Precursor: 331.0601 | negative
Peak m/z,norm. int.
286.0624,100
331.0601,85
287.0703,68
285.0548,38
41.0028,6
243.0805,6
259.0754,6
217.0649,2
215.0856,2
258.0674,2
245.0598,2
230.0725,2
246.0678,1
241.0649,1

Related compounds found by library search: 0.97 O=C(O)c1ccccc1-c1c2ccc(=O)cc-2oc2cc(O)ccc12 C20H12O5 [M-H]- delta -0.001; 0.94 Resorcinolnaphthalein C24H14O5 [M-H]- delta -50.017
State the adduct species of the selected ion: [M-H]-
Formulas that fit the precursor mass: C9H14ClN8O2P (+2.4 ppm), C20H12O5 (-3.3 ppm), C13H17O8P (+3.8 ppm); 49 CHNOPSFCl formulas within 5 ppm
Which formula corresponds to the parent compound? C20H12O5
Contained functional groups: lactone, phenol, benzene ring
Record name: fluorescein
What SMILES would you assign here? O=C1OC2(c3ccc(O)cc3Oc3cc(O)ccc32)c2ccccc21
MS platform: Orbitrap ID-X
Which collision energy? NCE 20/30/60 merged
